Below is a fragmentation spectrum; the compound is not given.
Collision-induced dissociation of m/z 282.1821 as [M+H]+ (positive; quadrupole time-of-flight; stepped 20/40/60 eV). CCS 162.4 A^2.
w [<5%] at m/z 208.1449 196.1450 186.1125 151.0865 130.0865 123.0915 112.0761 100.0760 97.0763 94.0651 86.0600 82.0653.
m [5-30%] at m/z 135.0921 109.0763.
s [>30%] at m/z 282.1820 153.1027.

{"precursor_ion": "C14H24N3O3+", "formula": "C14H23N3O3", "groups": "amide, morpholine, pyrazole", "smiles": "C1(Cn2nc(C)cc2C)CN(C(=O)COCC)CCO1"}
